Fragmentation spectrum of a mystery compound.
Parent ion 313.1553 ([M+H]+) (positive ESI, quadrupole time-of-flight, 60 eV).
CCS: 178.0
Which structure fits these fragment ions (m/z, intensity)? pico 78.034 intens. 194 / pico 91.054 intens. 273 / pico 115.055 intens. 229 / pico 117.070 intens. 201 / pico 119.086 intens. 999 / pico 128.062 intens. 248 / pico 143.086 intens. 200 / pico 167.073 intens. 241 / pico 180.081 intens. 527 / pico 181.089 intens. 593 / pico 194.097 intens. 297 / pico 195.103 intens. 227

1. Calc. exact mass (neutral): 312.1474
2. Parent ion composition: C18H21N2O3+
3. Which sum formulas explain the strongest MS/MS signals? 119.086 C9H11+, 117.070 C9H9+, 115.055 C9H7+, 91.054 C7H7+, 78.034 C5H4N+
4. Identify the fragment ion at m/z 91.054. C7H7+
5. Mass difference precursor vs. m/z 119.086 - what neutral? C9H10N2O3
6. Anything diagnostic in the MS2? 91.054 = benzyl/tropylium
7. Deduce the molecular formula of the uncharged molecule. C18H20N2O3
8. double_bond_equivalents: 10
9. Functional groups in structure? ester, amide, methoxy, benzene ring, pyridine
10. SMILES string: COC(=O)c1cc(C(=O)NCC(C)c2cccc(C)c2)ccn1
